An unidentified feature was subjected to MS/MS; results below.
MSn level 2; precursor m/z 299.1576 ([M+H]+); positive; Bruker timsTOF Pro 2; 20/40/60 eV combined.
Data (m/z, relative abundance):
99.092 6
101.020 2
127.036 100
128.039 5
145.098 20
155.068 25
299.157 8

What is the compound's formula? C15H20F2N2O2. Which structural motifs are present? carboxylic acid; tertiary amine; benzene ring; piperazine; aryl fluoride. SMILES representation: CCC(c1ccc(F)cc1F)N1CCN(CC(=O)O)CC1.
